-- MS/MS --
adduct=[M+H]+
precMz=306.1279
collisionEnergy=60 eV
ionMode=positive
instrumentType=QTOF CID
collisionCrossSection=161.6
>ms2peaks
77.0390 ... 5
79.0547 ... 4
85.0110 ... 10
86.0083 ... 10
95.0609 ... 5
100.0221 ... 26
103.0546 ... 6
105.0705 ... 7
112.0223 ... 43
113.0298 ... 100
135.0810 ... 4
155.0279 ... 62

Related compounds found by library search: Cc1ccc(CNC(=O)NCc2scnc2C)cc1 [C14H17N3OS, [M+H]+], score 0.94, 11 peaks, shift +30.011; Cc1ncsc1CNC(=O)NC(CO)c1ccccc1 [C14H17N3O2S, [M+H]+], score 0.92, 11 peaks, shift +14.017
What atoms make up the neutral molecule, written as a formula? C15H19N3O2S
Write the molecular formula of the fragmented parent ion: C15H20N3O2S+
From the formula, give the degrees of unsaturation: 8
Anyone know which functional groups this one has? methoxy; urea; benzene ring; thiazole
Identified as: 1-[2-(4-methoxyphenyl)ethyl]-3-[(4-methyl-1,3-thiazol-5-yl)methyl]urea
What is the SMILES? COc1ccc(CCNC(=O)NCc2scnc2C)cc1
